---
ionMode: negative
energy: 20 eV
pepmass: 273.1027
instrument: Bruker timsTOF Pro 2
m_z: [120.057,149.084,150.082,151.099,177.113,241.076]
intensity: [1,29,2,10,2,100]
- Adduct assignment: [M-H]-
- Provide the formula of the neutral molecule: C10H18N4O3S
- Connectivity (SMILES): COCCS(=O)(=O)N1CCCC(c2nnc[nH]2)C1
- Name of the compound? 1-(2-methoxyethanesulfonyl)-3-(4H-1,2,4-triazol-3-yl)piperidine
